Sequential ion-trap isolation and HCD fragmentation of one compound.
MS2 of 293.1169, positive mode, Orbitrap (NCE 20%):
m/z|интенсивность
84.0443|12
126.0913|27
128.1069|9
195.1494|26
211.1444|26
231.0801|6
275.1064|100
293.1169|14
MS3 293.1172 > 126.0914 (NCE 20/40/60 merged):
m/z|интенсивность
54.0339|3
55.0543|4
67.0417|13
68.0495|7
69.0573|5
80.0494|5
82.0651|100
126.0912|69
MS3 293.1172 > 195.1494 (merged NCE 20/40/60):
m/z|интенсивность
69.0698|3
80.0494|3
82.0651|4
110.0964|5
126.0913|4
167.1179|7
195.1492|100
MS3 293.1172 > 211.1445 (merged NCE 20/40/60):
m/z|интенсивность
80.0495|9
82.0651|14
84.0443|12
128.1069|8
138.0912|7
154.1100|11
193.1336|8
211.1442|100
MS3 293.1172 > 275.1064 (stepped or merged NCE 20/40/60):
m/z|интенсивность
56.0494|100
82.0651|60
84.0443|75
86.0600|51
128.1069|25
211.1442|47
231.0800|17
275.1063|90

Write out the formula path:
C11H21N2O5S+ -(C4H9NO4S)-> C7H12NO+
C11H21N2O5S+ -(H2O)-> C11H19N2O4S+
PRECURSOR_TYPE:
[M+H]+
Suggest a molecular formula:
C11H20N2O5S
SMILES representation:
C1(CCC(=O)O)CCN(S(=O)(=O)N2CCOCC2)C1
